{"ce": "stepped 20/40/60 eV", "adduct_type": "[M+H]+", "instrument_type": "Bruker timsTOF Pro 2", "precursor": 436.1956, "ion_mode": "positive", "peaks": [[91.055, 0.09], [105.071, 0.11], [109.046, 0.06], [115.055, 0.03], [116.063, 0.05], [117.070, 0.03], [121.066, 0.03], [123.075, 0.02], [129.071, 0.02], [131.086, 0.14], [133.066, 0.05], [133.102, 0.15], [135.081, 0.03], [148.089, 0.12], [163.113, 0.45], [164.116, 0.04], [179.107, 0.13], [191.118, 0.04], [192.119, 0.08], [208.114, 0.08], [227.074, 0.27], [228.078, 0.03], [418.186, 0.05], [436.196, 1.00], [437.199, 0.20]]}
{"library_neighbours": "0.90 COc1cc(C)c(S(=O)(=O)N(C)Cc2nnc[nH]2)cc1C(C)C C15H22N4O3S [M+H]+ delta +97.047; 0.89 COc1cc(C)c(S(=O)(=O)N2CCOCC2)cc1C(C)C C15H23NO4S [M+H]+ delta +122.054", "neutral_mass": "435.1880", "candidate_formulas": "C17H29F4NO7 (+0.7 ppm), C23H30FNO4S (+0.8 ppm), C19H35ClN3O2PS (+1.6 ppm), C18H37Cl2FNO3P (+2.5 ppm), C15H34NO11P (+3.2 ppm); 141 CHNOPSFCl formulas within 10 ppm", "formula": "C23H30FNO4S", "fragments": "208.114 C12H15FNO+; 192.119 C12H15FN+; 109.046 C7H6F+", "diagnostic_ions": "109.046 = fluorobenzyl", "rdbe": "9", "smiles": "O=S(=O)(c1cc(C(C)C)c(OC)cc1C)N1CCC(CO)(Cc2ccc(F)cc2)C1"}
